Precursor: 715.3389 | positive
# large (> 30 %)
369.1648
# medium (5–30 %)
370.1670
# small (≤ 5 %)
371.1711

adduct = [2M+Na]+
formula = C16H22N6O3
precursor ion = C32H44N12NaO6+
fragments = 369.1648 C16H22N6NaO3+
groups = methoxy, urea, carbamate, pyridine, piperidine, pyrazole
smiles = COC(=O)N1CCCC(NC(=O)Nc2cnc3c(c2)c(C)nn3C)C1
instrument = Bruker timsTOF Pro 2
collision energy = 60 eV
ccs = 260.7
